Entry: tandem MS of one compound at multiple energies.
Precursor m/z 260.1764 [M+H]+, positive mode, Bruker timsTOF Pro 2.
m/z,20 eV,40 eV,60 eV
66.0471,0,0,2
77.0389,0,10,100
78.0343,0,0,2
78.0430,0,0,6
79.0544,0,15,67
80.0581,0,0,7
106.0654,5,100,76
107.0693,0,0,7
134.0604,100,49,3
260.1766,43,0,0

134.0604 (C8H8NO+) dominates at low energy and 77.0389 (C6H5+) at high energy.
Product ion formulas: 134.0604 C8H8NO+; 106.0654 C7H8N+; 79.0544 C6H7+; 77.0389 C6H5+. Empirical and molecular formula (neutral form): C15H21N3O. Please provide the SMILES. c1cc(C(=O)N(C2CC2)C2CCNC2)c(C)nc1C.
